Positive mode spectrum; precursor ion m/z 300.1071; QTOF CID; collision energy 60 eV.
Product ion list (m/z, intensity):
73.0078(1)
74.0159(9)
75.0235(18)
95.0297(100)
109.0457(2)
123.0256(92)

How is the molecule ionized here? [M+H]+. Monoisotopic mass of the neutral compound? 299.0991. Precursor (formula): C14H19FNO3S+. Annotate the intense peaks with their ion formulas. 95.0297 C6H4F+; 75.0235 C6H3+. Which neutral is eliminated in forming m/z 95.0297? C8H15NO3S. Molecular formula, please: C14H18FNO3S. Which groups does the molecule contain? amide; benzene ring; aryl fluoride. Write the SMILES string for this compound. C1(N(CCC)C(=O)c2ccccc2F)CCS(=O)(=O)C1.
